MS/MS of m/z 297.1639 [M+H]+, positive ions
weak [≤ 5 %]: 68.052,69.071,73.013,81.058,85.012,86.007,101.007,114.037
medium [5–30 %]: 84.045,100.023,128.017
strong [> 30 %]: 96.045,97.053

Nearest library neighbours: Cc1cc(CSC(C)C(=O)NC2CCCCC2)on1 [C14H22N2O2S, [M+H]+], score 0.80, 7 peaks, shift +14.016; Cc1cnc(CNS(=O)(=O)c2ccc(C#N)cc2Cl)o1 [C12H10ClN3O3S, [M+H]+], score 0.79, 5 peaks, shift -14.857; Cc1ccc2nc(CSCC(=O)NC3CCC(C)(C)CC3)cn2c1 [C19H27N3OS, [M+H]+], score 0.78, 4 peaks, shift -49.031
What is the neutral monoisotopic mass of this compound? 296.1558
Elemental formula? C15H24N2O2S
Structure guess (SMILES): Cc1cc(CSCC(=O)NC2CCCCCCC2)on1
Structure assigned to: N-cyclooctyl-2-{[(3-methyl-1,2-oxazol-5-yl)methyl]sulfanyl}acetamide
Instrument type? Bruker timsTOF Pro 2
CE: 60 eV
CCS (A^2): 171.2
